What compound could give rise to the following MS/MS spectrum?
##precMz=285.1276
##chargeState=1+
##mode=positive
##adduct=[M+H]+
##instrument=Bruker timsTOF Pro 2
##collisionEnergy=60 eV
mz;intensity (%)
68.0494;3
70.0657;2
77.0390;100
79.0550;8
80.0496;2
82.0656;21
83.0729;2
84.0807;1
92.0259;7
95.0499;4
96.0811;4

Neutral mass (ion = [M+H]+): 285.1276 - 1.0073 = 284.1203 Da.
Of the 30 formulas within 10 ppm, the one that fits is C13H20N2O3S (+3.0 ppm, RDBE 5).
Proposed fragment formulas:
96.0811 C6H10N+, loss of C7H11NO3S
95.0499 C6H7O+, loss of C7H14N2O2S
92.0259 C6H4O+, loss of C7H17N2O2S
82.0656 C5H8N+, loss of C8H13NO3S
79.0550 C6H7+, loss of C7H14N2O3S
77.0390 C6H5+, loss of C7H16N2O3S; phenyl
Structural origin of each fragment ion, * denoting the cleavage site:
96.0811 *CCC(C*)CNC
95.0499 *Oc1ccccc1*
92.0259 *Oc1ccccc1*
82.0656 *CC1CCN(*)C1
Our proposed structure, CNCC1CCN(S(=O)(=O)c2ccccc2OC)C1, matches the formula C13H20N2O3S.
